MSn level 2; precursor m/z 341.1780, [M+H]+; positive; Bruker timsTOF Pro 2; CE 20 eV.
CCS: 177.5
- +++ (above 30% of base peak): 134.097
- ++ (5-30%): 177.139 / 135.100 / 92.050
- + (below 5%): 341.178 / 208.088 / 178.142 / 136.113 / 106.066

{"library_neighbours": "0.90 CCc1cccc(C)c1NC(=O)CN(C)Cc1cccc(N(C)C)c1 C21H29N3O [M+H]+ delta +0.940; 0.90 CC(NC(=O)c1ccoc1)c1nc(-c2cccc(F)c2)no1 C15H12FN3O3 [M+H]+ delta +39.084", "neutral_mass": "340.1699", "candidate_formulas": "C21H25ClN2 (+0.3 ppm), C19H21FN4O (+2.3 ppm), C22H20N4 (+5.7 ppm); 42 CHNOPSFCl formulas within 10 ppm", "formula": "C19H21FN4O", "fragments": "177.139 C11H17N2+, 136.113 C9H14N+, 134.097 C9H12N+, 92.050 C6H6N+", "smiles": "CC(C)C(c1cccnc1)N(C)Cc1nc(-c2ccc(F)cc2)no1"}
